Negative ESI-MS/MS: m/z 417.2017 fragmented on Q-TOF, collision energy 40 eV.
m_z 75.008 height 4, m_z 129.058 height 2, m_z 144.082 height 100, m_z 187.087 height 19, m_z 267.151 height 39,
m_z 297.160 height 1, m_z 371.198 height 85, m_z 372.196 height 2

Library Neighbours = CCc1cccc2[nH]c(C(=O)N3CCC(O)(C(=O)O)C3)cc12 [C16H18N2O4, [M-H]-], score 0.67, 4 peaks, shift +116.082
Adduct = [M+HCOO]-
Neutral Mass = 372.2049
Candidate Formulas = C11H26F2N8O4 (-2.7 ppm), C21H28N2O4 (-3.8 ppm), C14H30F2N4O3S (+7.6 ppm), C24H27F3 (-8.0 ppm); 57 CHNOPSFCl formulas within 10 ppm
Formula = C21H28N2O4
Neutral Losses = CH2O2 (formic acid from the adduct) to 371.198
Rdbe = 9
Smiles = CCOC(=O)COC1CCC(NC(=O)c2cc3c(C)c(C)ccc3[nH]2)CC1
Name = ethyl 2-{[4-(4,5-dimethyl-1H-indole-2-amido)cyclohexyl]oxy}acetate
